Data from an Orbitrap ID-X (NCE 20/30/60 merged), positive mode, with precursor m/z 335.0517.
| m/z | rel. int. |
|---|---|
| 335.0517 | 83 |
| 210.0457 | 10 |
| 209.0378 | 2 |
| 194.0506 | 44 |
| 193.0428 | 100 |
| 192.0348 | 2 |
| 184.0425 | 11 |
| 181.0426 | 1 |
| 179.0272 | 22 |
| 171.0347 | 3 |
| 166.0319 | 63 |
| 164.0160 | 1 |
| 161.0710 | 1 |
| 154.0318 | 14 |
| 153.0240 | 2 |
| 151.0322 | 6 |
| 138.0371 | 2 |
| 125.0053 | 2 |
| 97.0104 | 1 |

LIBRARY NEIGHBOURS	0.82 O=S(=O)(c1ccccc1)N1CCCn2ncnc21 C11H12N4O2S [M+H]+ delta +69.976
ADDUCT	[M+H]+
NEUTRAL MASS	334.0446
FORMULA	C15H14N2O3S2
RDBE	10
NAME	5,6-dimethyl-2-[(phenylsulfonyl)methyl]thieno[2,3-d]pyrimidin-4(3H)-one
SMILES	Cc1sc2nc(CS(=O)(=O)c3ccccc3)[nH]c(=O)c2c1C
